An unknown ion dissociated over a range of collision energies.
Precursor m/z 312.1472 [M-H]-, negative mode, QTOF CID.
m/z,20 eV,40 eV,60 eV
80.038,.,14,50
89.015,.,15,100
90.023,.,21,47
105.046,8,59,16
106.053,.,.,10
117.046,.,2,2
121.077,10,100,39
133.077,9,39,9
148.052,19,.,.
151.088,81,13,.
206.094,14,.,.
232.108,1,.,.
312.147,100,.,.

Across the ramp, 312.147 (C16H18N5O2-) is the base peak at the low end and 89.015 (C5HN2-) at the high end.
Q: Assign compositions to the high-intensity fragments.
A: 206.094 C10H12N3O2-, 151.088 C8H11N2O-, 148.052 C7H6N3O-, 133.077 C8H9N2-, 121.077 C7H9N2-, 106.053 C6H6N2-, 105.046 C6H5N2-, 90.023 C5H2N2-
Q: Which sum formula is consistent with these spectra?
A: C16H19N5O2
Q: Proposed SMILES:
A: Cn1c(C#N)ccc1C(=O)NCC1CCCOC1c1ccn[nH]1
Q: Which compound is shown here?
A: 5-cyano-1-methyl-N-{[(2R,3S)-2-(1H-pyrazol-5-yl)oxan-3-yl]methyl}-1H-pyrrole-2-carboxamide
